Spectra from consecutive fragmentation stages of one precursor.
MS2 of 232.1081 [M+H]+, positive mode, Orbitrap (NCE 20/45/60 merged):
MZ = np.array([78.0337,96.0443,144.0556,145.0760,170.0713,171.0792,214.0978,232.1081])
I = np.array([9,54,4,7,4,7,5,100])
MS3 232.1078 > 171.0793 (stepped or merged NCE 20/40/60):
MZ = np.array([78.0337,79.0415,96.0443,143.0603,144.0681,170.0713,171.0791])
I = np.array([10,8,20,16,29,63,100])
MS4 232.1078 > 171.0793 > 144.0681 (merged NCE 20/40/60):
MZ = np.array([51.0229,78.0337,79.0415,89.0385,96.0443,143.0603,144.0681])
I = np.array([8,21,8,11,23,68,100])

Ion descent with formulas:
C12H14N3O2+ -(C2H5O2)-> C10H9N3+ -(CHN)-> C9H8N2+
Formula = C12H13N3O2
Smiles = CC(C)c1cc(C(=O)O)nn1-c1ccccn1
